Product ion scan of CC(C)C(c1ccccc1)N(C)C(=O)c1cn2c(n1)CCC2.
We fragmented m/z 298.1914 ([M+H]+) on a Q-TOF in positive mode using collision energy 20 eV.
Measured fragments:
133.064  6
135.055  17
166.098  100
166.122  13
CCS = 255.9
